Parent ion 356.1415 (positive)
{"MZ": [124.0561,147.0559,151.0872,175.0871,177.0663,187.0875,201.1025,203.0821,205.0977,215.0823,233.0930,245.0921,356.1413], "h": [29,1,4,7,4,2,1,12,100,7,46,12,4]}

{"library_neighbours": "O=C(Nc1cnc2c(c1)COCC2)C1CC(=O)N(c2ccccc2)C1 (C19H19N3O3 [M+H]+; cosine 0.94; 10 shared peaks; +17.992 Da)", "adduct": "[M+H]+", "candidate_formulas": "C19H18FN3O3 (+2.8 ppm), C27H17N (-5.3 ppm), C14H27ClNO5P (+7.6 ppm), C9H22FN9OS2 (-8.6 ppm), C17H17F4N3O (+9.7 ppm); 72 CHNOPSFCl formulas within 10 ppm", "formula": "C19H18FN3O3", "fragments": "245.0921 C13H13N2O3+; 233.0930 C12H13N2O3+; 205.0977 C11H13N2O2+; 175.0871 C10H11N2O+; 124.0561 C7H7FN+", "groups": "amide, lactam, benzene ring, pyridine, aryl fluoride", "smiles": "O=C(Nc1cnc2c(c1)COCC2)C1CC(=O)N(c2ccccc2F)C1", "instrument": "Bruker timsTOF Pro 2", "collision_energy": "40 eV", "ccs": "185.2"}
